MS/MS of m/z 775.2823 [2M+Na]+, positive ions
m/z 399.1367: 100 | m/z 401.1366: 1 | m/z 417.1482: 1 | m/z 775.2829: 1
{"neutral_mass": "376.1457", "formula": "C19H24N2O4S", "instrument": "Bruker timsTOF Pro 2", "collision_energy": "20/40/60 eV combined", "ccs": "287.9"}
